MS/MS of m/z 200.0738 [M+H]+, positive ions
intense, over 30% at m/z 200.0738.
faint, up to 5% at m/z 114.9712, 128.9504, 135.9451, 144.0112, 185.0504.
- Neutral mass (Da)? 199.0667
- Determine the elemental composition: C9H13NO2S
- Substructures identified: carboxylic acid; thiazole
- 2D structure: Cc1nc(C(C)(C)C)sc1C(=O)O
- Instrument: Orbitrap ID-X
- Which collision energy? NCE 20
